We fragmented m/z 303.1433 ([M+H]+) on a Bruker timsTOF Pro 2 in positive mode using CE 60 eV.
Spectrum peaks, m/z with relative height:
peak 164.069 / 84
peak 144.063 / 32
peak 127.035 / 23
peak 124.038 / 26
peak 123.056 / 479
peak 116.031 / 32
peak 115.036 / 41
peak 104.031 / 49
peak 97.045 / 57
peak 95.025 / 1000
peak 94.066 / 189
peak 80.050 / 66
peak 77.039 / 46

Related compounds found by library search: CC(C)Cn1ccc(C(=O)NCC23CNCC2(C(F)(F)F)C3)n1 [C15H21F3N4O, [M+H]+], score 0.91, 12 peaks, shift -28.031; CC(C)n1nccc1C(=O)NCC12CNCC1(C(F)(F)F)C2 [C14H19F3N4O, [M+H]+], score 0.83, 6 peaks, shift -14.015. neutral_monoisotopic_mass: 302.1354. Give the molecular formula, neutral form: C13H17F3N4O. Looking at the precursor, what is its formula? C13H18F3N4O+. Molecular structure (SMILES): N1CC2(CNC(=O)c3ccn(CC)n3)CC2(C(F)(F)F)C1.
